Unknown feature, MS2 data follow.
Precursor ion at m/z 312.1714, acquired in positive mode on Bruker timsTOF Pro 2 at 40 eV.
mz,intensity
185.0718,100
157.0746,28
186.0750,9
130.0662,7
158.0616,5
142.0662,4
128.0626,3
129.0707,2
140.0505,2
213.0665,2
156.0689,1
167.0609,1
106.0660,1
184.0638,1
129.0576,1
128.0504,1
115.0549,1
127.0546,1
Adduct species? [M+H]+. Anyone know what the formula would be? C18H21N3O2. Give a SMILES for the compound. O=C(Cn1nc(-c2ccccc2)ccc1=O)NCC1CCCC1.
